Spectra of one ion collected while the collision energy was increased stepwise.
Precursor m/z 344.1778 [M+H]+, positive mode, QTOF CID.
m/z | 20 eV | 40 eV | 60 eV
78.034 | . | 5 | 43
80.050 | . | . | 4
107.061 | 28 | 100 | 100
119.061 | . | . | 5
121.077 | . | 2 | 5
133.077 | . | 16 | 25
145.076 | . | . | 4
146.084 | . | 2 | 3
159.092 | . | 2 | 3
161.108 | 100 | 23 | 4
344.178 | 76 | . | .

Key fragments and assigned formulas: 133.077 C8H9N2+, 78.034 C5H4N+. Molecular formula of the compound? C19H22FN3O2. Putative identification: 2-(2-fluorophenoxy)-N-methyl-N-[1-(pyridin-2-yl)piperidin-4-yl]acetamide. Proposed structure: CN(C(=O)COc1ccccc1F)C1CCN(c2ccccn2)CC1.
